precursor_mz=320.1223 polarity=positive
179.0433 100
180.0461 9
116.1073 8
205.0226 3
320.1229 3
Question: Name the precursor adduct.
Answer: [M+H]+
Question: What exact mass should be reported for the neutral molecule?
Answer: 319.1144
Question: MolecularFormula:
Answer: C13H16F3N3O3
Question: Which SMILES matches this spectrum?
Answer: O=C(NCC1CCCOC1)Nc1cc(C(F)(F)F)c[nH]c1=O
Question: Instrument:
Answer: Bruker timsTOF Pro 2
Question: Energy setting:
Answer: 20 eV
Question: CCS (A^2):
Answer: 165.8
